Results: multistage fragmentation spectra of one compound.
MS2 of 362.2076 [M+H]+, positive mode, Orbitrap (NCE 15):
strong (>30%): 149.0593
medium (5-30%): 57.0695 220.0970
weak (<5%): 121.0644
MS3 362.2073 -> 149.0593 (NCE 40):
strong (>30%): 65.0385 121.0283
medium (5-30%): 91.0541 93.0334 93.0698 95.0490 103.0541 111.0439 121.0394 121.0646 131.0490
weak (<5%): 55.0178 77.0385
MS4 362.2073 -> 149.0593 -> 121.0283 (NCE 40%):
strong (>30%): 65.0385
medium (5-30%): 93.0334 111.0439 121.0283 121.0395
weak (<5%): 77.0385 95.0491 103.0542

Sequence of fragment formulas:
C19H28N3O4+ -(C10H19N3O2)-> C9H9O2+ -(C2H4)-> C7H5O2+
Formula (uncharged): C19H27N3O4. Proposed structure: O(CC)c1ccccc1C(=O)N(C)Cc1nc(C(C)OCC(C)C)no1.
